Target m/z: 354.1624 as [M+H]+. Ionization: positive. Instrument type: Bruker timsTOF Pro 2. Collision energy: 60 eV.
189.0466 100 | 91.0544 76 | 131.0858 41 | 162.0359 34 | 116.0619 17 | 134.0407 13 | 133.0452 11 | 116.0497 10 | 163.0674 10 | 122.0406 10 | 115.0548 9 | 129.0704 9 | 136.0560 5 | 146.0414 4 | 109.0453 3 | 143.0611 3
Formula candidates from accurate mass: C11H23N5O8 (+1.3 ppm), C18H25FNO3P (-1.4 ppm), C14H22F3N3O4 (-3.2 ppm), C20H20FN3O2 (+3.3 ppm), C15H23N5O3S (+8.4 ppm); 52 CHNOPSFCl formulas within 10 ppm. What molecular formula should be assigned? C20H20FN3O2. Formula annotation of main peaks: 189.0466 C10H6FN2O+; 163.0674 C9H8FN2+; 131.0858 C10H11+; 116.0497 C8H6N+; 91.0544 C7H7+. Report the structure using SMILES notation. O=C(NC(CCCO)c1ccccc1)c1c[nH]nc1-c1ccccc1F.
